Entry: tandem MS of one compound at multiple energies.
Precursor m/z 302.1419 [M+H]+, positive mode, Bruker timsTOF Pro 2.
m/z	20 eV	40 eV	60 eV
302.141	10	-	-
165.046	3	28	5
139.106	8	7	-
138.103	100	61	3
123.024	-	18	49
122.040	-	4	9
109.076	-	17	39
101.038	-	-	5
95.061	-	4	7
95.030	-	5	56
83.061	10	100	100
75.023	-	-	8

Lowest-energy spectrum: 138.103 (C7H12N3+) on top. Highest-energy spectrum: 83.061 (C4H7N2+) on top.
FRAGMENTS: 165.046 C8H6FN2O+; 138.103 C7H12N3+; 109.076 C6H9N2+; 95.030 C6H4F+; 83.061 C4H7N2+
FORMULA: C15H16FN5O
SMILES: Cc1cnn(CCNCc2nnc(-c3ccc(F)cc3)o2)c1
